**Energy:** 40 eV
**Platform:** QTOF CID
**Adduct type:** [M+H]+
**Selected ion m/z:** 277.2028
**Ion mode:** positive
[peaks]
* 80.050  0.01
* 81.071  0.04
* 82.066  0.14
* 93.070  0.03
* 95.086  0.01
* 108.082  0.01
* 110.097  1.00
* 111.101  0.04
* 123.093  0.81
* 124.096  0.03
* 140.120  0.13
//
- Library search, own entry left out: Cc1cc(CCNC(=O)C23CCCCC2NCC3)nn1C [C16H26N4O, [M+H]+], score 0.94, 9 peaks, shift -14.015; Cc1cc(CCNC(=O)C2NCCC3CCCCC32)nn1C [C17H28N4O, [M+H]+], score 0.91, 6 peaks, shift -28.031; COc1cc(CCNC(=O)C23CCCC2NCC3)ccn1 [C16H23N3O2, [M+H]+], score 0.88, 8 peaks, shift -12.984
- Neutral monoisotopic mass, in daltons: 276.1950
- Candidate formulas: C15H24N4O (+1.9 ppm), C12H25FN4O2 (-2.3 ppm), C14H28O5 (+6.7 ppm), C8H21FN10 (+7.4 ppm); 7 CHNOPSFCl formulas within 10 ppm
- Best-fit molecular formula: C15H24N4O
- Please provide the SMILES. Cc1cc(CCNC(=O)C23CCCC2NCC3)nn1C
